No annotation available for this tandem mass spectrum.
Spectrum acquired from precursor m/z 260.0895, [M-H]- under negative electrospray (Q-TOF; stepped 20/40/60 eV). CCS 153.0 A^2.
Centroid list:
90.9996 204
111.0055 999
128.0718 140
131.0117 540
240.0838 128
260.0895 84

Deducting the [M-H]- adduct from the precursor gives 260.0895 + 1.0073 = 261.0968 Da.
Of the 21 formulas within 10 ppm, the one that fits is C12H14F3NO2 (-3.4 ppm, RDBE 5).
Annotated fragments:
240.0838 C12H12F2NO2-, loss of hydrogen fluoride (FH)
131.0117 C6H2F3-, loss of C6H11NO2
128.0718 C6H10NO2-, loss of C6H3F3
111.0055 C6HF2-, loss of C6H12FNO2
Give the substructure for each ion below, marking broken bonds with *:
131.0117 *c1cc(F)c(F)cc1F
128.0718 *C(=O)NC(C)(CC)CO
Everything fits CCC(C)(CO)NC(=O)c1cc(F)c(F)cc1F, a C12H14F3NO2 molecule.
